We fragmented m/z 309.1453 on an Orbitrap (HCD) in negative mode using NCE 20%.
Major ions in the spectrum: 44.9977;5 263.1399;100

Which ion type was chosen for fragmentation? [M+HCOO]-
Deduce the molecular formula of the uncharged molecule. C14H20N2O3
Structure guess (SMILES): CC(C)c1cc(C(=O)NC2(C)CCOC2)cc(=O)[nH]1
